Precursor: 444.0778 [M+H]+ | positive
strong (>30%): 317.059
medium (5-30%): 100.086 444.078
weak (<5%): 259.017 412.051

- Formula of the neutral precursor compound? C21H18ClN3O4S
- What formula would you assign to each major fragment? 412.051 C20H15ClN3O3S+, 317.059 C15H13N2O4S+
- 2D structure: c1ccc(NC(=O)CSc2nc3c(oc4ccccc43)c(=O)n2CCOC)c(Cl)c1
- Instrument: Orbitrap ID-X
- Which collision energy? 15% (normalized)
